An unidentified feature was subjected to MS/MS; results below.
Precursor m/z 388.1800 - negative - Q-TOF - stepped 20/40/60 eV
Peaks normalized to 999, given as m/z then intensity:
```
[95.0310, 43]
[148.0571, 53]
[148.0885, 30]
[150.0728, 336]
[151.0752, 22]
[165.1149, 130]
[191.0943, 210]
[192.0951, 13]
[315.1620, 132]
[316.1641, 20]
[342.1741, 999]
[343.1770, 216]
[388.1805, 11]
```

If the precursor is [M+HCOO]-, then M = 388.1800 - 44.9982 = 343.1818 Da.
Of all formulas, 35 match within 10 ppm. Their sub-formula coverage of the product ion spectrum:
C15H23F2N5O2 -0.5 ppm, 100%
C18H22FN5O +2.8 ppm, 100%
C18H30FNS2 +4.2 ppm, 99%
C17H26FNO5 +6.7 ppm, 99%
C15H26FN5OS -7.0 ppm, 100%
Coverage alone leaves C18H22FN5O and C15H23F2N5O2 tied. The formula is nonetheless C18H22FN5O (+2.8 ppm, RDBE 10).
Candidate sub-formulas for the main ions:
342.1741 C18H21FN5O-, loss of formic acid from the adduct (CH2O2)
315.1620 C17H20FN4O-, loss of C2H3NO2
191.0943 C9H11N4O-, loss of C10H12FNO2
165.1149 C8H13N4-, loss of C11H10FNO3
150.0728 C9H9FN-, loss of C10H14N4O3
148.0571 C9H7FN-, loss of C10H16N4O3
95.0310 C6H4F-, loss of C13H19N5O3
Name: 1-{2-ethyl-5H,6H,7H,8H-[1,2,4]triazolo[1,5-a]pyridin-6-yl}-3-[(1R,2S)-2-(3-fluorophenyl)cyclopropyl]urea; Formula: C18H22FN5O; SMILES: CCc1nc2n(n1)CC(NC(=O)NC1CC1c1cccc(F)c1)CC2
